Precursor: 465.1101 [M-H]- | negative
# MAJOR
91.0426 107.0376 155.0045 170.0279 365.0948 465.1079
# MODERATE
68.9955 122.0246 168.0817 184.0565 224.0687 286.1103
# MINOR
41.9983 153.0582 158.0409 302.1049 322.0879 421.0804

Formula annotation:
C22H21F3N2O4S
Identify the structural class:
Benzene and substituted derivatives / Anilides
Resolved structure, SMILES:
Cc1c(C(=O)Nc2ccc(S(C)(=O)=O)cc2)cn(CCO)c1-c1ccccc1C(F)(F)F
Library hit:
Esaxerenone
Which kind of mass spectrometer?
Orbitrap ID-X, MSn scans merged into one pseudo-MS2
Collision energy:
NCE 20/30/40/45/60 merged
